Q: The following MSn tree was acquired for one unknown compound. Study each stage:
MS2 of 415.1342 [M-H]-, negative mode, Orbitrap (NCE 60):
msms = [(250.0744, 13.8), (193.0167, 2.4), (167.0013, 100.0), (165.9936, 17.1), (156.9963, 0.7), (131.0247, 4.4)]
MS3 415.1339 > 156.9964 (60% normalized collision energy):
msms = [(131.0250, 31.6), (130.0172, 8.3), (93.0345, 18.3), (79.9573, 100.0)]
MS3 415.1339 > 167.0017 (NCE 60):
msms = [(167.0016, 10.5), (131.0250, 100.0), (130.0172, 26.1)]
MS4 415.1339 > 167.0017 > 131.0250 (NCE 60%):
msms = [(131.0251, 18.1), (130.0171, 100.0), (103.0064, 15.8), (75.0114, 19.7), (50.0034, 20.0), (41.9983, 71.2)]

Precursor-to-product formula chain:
C21H21ClFN4O2- -(C14H17FN2O)-> C7H4ClN2O- -(ClH)-> C7H3N2O-
1. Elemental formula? C21H22ClFN4O2
2. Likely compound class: Benzoic acids and derivatives
3. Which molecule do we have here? Halopemide
4. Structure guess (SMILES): O=C(NCCN1CCC(n2c(=O)[nH]c3cc(Cl)ccc32)CC1)c1ccc(F)cc1
